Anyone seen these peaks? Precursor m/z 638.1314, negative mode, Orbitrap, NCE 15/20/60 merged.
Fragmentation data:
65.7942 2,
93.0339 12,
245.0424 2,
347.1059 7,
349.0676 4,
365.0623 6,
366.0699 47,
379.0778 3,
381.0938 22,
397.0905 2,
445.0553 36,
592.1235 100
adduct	[M+HCOO]-
neutral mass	593.1331
precursor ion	C35H28NO7S2-
fragments	592.1235 C34H26NO5S2-; 93.0339 C6H5O-
neutral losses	CH2O2 (formic acid from the adduct) to 592.1235
formula	C34H27NO5S2
rdbe	22
groups	amide; ketone; methoxy; benzene ring; thiophene
smiles	COc1ccc(C(=O)c2ccccc2-c2ccc3c(c2)S(=O)(=O)Cc2cc(C(=O)NCc4ccc(C)cc4)sc2-3)cc1
